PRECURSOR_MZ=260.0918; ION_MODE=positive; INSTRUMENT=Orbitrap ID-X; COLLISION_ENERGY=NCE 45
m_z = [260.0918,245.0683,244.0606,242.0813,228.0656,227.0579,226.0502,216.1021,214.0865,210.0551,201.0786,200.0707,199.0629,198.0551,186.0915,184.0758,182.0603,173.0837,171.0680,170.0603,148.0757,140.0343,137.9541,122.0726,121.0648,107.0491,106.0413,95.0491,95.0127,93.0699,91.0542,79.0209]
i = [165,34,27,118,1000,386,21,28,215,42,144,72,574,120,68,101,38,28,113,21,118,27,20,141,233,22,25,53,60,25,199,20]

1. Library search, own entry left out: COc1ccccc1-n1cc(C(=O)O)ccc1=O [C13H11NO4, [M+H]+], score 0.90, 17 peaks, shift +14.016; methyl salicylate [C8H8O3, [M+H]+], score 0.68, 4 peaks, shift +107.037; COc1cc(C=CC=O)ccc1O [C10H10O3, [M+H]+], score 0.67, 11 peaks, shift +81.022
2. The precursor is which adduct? [M+H]+
3. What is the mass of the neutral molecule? 259.0845
4. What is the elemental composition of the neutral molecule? C14H13NO4
5. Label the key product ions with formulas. 228.0656 C13H10NO3+, 227.0579 C13H9NO3+, 199.0629 C12H9NO2+
6. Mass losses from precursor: CH4O (methanol) to 228.0656
7. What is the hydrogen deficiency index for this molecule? 9
8. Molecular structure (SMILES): COc1ccc(C)cc1-n1cc(C(=O)O)ccc1=O
